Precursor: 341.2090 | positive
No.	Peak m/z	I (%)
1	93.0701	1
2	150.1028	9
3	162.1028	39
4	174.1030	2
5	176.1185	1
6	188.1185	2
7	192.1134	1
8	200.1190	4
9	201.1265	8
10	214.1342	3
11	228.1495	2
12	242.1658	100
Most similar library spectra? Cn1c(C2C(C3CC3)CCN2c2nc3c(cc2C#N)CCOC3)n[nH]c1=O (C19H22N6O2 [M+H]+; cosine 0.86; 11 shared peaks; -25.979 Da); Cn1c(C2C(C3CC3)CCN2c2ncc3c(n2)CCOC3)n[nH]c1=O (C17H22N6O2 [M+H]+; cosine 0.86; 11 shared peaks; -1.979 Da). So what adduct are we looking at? [M+H]+. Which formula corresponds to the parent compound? C18H24N6O. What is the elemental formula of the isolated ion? C18H25N6O+. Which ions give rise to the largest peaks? 242.1658 C15H20N3+, 200.1190 C12H14N3+, 162.1028 C9H12N3+, 150.1028 C8H12N3+. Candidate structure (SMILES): C1CC1C1CCN(c2ncc3c(n2)CCCC3)C1c1n[nH]c(=O)n1C. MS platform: Bruker timsTOF Pro 2. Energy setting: 40 eV. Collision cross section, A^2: 184.3.
